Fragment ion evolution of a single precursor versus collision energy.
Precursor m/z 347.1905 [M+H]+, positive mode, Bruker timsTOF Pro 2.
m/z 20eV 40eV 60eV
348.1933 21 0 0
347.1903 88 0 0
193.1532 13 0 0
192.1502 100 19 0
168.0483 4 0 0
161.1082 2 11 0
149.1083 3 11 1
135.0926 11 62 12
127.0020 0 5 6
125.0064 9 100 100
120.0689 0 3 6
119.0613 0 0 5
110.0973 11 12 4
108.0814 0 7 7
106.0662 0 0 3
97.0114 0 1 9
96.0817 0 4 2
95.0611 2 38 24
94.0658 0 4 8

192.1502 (C11H18N3+) is most intense at low collision energy but is overtaken by 125.0064 (C6H5OS+) at high collision energy.
{"fragments": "192.1502 C11H18N3+; 161.1082 C10H13N2+; 149.1083 C9H13N2+; 135.0926 C8H11N2+; 125.0064 C6H5OS+; 110.0973 C7H12N+; 95.0611 C5H7N2+", "formula": "C18H26N4OS", "smiles": "Cc1ccsc1C(=O)N(C)CC1CCCN(C)C1c1cnn(C)c1"}
